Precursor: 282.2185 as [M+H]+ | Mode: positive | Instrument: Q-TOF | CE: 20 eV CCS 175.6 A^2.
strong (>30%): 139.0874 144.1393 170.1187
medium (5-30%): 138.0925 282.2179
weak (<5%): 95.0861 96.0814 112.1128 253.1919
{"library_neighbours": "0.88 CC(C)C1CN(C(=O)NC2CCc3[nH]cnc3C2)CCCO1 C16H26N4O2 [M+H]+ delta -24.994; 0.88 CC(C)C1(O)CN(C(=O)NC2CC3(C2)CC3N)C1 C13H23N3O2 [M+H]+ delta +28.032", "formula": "C15H27N3O2", "fragments": "170.1187 C9H16NO2+, 144.1393 C8H18NO+, 139.0874 C7H11N2O+", "smiles": "COCCC1CCN(C(=O)NC2CC3(C2)CC3N)CC1"}
